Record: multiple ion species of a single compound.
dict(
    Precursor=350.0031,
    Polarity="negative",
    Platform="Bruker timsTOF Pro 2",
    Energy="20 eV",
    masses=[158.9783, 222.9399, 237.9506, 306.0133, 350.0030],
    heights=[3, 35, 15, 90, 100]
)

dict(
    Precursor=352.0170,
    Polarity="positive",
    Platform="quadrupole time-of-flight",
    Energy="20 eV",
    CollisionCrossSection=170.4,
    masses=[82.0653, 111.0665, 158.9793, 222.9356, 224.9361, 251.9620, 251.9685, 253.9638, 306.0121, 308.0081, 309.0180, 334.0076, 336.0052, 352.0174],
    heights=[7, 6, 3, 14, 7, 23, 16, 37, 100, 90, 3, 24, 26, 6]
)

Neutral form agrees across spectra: 351.0104 from 350.0031 as [M-H]-; 351.0097 from 352.0170 as [M+H]+.
Deduce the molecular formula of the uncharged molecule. C13H15Cl2NO4S. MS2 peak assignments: from the [M+H]+ precursor, 334.0076 C13H14Cl2NO3S+; 306.0121 C12H14Cl2NO2S+; 111.0665 C6H9NO+; 82.0653 C5H8N+. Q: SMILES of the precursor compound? Cc1cc(Cl)c(Cl)cc1S(=O)(=O)N1CCC(C(=O)O)CC1.
